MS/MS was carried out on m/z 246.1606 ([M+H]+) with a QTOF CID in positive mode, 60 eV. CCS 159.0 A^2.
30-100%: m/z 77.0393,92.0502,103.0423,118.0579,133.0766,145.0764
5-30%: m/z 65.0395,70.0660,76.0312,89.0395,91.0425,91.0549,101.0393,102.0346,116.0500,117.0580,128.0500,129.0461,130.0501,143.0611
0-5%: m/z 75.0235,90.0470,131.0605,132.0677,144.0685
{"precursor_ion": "C14H20N3O+", "fragments": "145.0764 C9H9N2+; 133.0766 C8H9N2+; 77.0393 C6H5+", "diagnostic_ions": "77.0393 = phenyl", "formula": "C14H19N3O", "rdbe": "7", "groups": "secondary amine; benzene ring; imidazole", "smiles": "Cn1c(CNC2CCOCC2)nc2ccccc21"}
